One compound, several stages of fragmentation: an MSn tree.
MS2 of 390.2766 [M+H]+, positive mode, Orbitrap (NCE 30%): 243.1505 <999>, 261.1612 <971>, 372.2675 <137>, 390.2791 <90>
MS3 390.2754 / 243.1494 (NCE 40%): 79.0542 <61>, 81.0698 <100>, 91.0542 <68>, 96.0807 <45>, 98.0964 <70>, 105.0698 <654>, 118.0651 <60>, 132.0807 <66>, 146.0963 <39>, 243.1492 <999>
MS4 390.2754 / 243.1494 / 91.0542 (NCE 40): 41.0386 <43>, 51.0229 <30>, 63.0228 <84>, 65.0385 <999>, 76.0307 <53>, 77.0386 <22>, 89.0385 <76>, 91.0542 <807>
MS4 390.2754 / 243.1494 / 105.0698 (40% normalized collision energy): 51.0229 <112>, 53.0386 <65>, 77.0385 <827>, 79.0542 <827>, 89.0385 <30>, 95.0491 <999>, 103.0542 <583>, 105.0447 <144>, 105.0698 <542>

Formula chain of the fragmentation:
C22H36N3O3+, minus C7H17NO2 gives C15H19N2O+, minus C8H12N2O gives C7H7+
C22H36N3O3+, minus C7H17NO2 gives C15H19N2O+, minus C7H10N2O gives C8H9+
{"formula": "C22H35N3O3", "smiles": "CC1CC(CNC(=O)NCC2CCN(CC(O)c3ccccc3)CC2)CCO1"}
